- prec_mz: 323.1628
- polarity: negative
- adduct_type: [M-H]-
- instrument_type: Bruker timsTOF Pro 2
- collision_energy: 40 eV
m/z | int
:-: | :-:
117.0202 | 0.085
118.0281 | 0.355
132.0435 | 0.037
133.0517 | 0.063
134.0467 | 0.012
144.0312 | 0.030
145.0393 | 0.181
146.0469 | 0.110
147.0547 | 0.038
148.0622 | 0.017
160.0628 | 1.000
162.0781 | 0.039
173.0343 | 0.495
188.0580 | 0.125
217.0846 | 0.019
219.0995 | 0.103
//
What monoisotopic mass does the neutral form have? 324.1699. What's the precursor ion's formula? C17H19N6O-. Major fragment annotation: 219.0995 C9H11N6O-; 188.0580 C8H6N5O-; 173.0343 C7H3N5O-; 162.0781 C7H8N5-; 160.0628 C7H6N5-; 146.0469 C6H4N5-; 133.0517 C6H5N4-; 117.0202 C5HN4-. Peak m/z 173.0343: C7H3N5O-. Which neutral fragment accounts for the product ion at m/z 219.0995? C8H8. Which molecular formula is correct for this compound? C17H20N6O. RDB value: 11. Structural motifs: amide, aniline nitrogen, benzene ring, imidazole, pyrimidine. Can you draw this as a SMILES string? c1ccc(CCN(C)C(=O)CN(C)c2ncnc3nc[nH]c23)cc1.
